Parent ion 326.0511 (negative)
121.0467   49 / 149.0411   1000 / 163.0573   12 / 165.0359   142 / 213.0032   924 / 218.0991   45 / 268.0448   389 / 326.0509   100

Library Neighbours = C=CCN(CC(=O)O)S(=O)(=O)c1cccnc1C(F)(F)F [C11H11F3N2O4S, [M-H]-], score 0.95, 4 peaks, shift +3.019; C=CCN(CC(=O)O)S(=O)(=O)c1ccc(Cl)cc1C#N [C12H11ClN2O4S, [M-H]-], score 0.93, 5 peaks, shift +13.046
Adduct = [M-H]-
Neutral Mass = 327.0577
Formula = C14H14FNO5S
Groups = carboxylic acid, sulfonamide, benzene ring, furan, aryl fluoride
Name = 2-[N-(prop-2-en-1-yl)-5-fluoro-3-methyl-1-benzofuran-2-sulfonamido]acetic acid
Smiles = c12ccc(F)cc1c(C)c(S(=O)(=O)N(CC=C)CC(=O)O)o2
Instrument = Bruker timsTOF Pro 2
Collision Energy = 20 eV
Ccs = 168.7
